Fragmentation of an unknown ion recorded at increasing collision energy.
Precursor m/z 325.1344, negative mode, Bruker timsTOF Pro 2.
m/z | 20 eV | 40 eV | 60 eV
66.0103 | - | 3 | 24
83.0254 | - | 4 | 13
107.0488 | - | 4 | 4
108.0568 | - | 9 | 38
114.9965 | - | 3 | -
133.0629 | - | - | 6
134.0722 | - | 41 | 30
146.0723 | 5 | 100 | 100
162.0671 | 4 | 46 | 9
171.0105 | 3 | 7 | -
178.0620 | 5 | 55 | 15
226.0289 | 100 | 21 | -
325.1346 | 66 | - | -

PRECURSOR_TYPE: [M-H]-
Product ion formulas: 226.0289 C8H8N3O3S-, 108.0568 C5H6N3-, 66.0103 C2N3-
Which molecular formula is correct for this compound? C14H22N4O3S
2D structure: O=S(=O)(c1n[nH]c(C2CC2)n1)C(C)C(=O)N1CCCCCC1
Any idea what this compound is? 1-(azepan-1-yl)-2-[(5-cyclopropyl-1H-1,2,4-triazol-3-yl)sulfonyl]propan-1-one
